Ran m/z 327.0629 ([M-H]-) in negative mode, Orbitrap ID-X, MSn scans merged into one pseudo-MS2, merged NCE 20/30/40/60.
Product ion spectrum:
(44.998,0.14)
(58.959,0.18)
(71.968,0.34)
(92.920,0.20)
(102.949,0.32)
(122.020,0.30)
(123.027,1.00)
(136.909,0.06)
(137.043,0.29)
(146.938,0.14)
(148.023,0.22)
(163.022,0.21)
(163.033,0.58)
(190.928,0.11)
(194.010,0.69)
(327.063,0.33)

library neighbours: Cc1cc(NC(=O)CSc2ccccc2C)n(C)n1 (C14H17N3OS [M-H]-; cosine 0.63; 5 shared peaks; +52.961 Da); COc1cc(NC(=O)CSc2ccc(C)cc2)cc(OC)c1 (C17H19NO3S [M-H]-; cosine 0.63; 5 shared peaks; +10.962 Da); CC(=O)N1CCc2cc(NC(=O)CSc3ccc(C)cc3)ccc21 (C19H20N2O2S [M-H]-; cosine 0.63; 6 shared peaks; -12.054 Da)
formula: C17H16N2OS2
precursor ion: C17H15N2OS2-
smiles: Cc1ccc(SCC(=O)Nc2ccc3nc(C)sc3c2)cc1
